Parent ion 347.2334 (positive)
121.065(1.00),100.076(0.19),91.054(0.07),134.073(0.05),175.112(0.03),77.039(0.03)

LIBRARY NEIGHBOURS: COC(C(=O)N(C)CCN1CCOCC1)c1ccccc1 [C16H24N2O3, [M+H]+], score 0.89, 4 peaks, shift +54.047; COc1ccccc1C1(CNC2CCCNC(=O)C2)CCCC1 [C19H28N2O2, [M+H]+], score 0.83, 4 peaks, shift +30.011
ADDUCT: [M+H]+
CANDIDATE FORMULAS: C20H30N2O3 (+1.4 ppm), C19H35ClO3 (-3.9 ppm), C18H29F3N2O (+8.4 ppm), C16H26N8O (+9.1 ppm); 19 CHNOPSFCl formulas within 10 ppm
FORMULA: C20H30N2O3
FRAGMENTS: 175.112 C12H15O+; 134.073 C9H10O+; 121.065 C8H9O+; 100.076 C5H10NO+; 91.054 C7H7+
SMILES: COc1ccc(C2(NC(=O)C(C)CN3CCOCC3)CCCC2)cc1
INSTRUMENT: Bruker timsTOF Pro 2
COLLISION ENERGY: 60 eV
CCS: 183.2
